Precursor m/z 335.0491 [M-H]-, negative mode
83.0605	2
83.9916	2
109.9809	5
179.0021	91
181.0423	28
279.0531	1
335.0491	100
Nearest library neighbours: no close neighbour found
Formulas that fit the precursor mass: C13H13ClN6OS (+1.1 ppm), C18H12N2O3S (-1.4 ppm), C19H13O4P (+3.7 ppm), C10H11ClF2N6O3 (+4.3 ppm); 118 CHNOPSFCl formulas within 10 ppm
Suggest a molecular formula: C13H13ClN6OS
Molecular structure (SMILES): c1ccc(Cl)c(-c2nnc(SCc3nnnn3CCC)o2)c1
Which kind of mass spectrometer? Bruker timsTOF Pro 2
Which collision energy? 20/40/60 eV combined
Collision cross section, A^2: 177.9
